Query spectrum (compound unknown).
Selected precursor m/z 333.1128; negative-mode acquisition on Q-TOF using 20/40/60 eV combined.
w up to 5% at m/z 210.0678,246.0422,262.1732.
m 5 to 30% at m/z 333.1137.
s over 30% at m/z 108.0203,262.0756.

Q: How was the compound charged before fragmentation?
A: [M-H]-
Q: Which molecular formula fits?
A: C16H19ClN4O2
Q: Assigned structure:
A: CC(C)c1ccc(C(=O)Nc2ccn(CCC(N)=O)n2)cc1Cl
